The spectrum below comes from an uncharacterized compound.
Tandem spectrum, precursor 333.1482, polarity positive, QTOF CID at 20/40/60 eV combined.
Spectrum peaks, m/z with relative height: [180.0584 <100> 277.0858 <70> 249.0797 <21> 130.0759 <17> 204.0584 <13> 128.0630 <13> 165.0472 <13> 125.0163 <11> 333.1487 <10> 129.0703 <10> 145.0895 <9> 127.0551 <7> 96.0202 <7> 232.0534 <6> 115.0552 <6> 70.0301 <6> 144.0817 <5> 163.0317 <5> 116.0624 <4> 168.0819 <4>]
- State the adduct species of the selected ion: [M+H]+
- MolecularFormula: C17H21ClN4O
- Which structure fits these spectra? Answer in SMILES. CC(C)(C)n1cc(C(=O)N2CCC(c3ccc(Cl)cc3)C2)nn1
